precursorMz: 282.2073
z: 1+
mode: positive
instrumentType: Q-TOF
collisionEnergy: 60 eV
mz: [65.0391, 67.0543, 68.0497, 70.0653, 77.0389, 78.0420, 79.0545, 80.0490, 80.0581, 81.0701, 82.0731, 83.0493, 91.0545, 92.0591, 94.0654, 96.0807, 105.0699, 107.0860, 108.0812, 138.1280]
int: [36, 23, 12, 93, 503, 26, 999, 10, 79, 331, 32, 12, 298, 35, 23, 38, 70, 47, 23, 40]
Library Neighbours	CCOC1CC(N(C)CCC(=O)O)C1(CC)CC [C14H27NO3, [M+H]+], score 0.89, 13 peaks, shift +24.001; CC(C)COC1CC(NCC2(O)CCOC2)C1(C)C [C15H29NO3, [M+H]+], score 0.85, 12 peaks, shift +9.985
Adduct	[M+H]+
Candidate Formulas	C9H27N7OS (+0.9 ppm), C16H27NO3 (+3.3 ppm), C14H24FN5 (-5.5 ppm), C11H25F2N5O (-9.6 ppm); 9 CHNOPSFCl formulas within 10 ppm
Formula	C16H27NO3
Name	N-{3-ethoxyspiro[3.4]octan-1-yl}-N-methyloxolane-3-carboxamide
Smiles	CCOC1CC(N(C)C(=O)C2CCOC2)C12CCCC2
